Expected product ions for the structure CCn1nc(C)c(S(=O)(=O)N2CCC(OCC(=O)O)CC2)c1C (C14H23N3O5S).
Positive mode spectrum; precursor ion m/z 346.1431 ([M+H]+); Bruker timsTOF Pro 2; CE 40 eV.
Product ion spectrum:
187.054/1.00 (C7H11N2O2S+);164.039/0.12 (C5H10NO3S+);139.087/0.11;124.100/0.11 (C7H12N2+);159.023/0.06;95.062/0.04 (C5H7N2+);141.013/0.04 (C5H5N2OS+);123.092/0.03 (C7H11N2+);288.138/0.03 (C12H22N3O3S+);125.108/0.03 (C7H13N2+);82.066/0.03 (C5H8N+);84.082/0.03 (C5H10N+)
Ion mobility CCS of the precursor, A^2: 175.6
